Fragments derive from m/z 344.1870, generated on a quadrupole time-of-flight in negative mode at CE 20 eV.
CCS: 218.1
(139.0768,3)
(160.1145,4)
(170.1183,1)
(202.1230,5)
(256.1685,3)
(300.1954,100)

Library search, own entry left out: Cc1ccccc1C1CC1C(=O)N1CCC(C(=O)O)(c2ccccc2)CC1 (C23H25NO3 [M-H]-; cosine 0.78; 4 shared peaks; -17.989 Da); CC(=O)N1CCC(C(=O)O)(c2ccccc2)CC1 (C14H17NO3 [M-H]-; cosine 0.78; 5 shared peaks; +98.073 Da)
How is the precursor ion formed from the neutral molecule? [M-H]-
Formulas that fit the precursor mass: C20H27NO4 (+0.8 ppm), C13H27N7O2S (-1.2 ppm), C21H23N5 (-3.1 ppm), C14H29F2NO6 (-5.8 ppm), C18H24FN5O (-6.4 ppm); 29 CHNOPSFCl formulas within 10 ppm
What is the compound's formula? C20H27NO4
Can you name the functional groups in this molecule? carboxylic acid, amide, benzene ring, piperidine
SMILES: CC1CCC(CCC(=O)N2CCC(C(=O)O)(c3ccccc3)CC2)O1
